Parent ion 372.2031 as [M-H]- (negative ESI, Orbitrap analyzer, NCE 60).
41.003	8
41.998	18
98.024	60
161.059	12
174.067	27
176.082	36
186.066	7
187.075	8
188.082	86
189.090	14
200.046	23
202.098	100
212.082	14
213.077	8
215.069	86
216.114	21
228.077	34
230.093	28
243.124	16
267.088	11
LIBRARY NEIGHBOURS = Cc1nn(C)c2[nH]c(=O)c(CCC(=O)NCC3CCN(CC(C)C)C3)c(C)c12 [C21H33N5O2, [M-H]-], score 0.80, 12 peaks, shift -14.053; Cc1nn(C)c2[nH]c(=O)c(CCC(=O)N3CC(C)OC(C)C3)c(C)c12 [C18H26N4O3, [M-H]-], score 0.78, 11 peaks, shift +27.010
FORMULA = C19H27N5O3
FRAGMENTS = 230.093 C12H12N3O2-, 228.077 C12H10N3O2-, 215.069 C11H9N3O2-, 202.098 C11H12N3O-, 188.082 C10H10N3O-, 176.082 C9H10N3O-, 174.067 C9H8N3O-, 98.024 C4H4NO2-
DIAGNOSTIC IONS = 41.998 = cyanate
SMILES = Cc1nn(C)c2[nH]c(=O)c(CCC(=O)NCC(=O)N3CCCCC3)c(C)c12
